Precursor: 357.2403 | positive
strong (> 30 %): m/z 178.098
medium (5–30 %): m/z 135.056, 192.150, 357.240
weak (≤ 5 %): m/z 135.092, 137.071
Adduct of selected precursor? [M+H]+. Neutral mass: 356.2325. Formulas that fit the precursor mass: C21H31F3O (+0.9 ppm), C19H28N6O (+1.6 ppm), C14H28F4N6 (+5.2 ppm), C19H33FN2OS (+9.2 ppm), C20H33FO4 (-9.2 ppm); 27 CHNOPSFCl formulas within 10 ppm. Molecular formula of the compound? C19H28N6O. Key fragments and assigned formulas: 192.150 C11H18N3+, 178.098 C9H12N3O+, 135.056 C7H7N2O+. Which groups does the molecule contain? amide, tertiary amine, pyridine, piperidine, pyrazole. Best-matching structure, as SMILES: CNC(=O)c1cccnc1N(C)CC1CCCN(C)C1c1cnn(C)c1. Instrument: Bruker timsTOF Pro 2. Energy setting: 20 eV. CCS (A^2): 182.5.
